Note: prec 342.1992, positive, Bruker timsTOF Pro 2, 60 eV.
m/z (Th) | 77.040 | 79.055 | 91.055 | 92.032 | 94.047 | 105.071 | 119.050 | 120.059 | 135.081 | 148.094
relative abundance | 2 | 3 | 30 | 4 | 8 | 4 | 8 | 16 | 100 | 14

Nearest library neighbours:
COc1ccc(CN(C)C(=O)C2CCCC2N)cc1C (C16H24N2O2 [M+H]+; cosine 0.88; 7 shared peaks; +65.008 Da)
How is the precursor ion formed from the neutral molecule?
[M+H]+
Monoisotopic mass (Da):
341.1915
Formula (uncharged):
C17H25F2N3O2
Exercise: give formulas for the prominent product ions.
148.094 C7H12F2N+; 135.081 C9H11O+; 94.047 C3H6F2N+
Write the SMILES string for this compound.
C1(NC(=O)NCc2ccc(OC)c(C)c2)CCN(CC(F)F)CC1
Q: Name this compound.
1-[1-(2,2-difluoroethyl)piperidin-4-yl]-3-[(4-methoxy-3-methylphenyl)methyl]urea
